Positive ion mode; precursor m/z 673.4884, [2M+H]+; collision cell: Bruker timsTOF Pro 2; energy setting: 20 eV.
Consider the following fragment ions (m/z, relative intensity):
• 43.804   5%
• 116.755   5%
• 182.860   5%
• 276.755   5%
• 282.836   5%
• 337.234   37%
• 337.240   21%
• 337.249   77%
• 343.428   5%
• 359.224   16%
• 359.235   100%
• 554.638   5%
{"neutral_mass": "336.2413", "formula": "C19H32N2O3", "precursor_ion": "C38H65N4O6+", "smiles": "CC1(C(=O)NCC2(CNC(=O)C3(C)CCC3)CCOCC2)CCC1"}
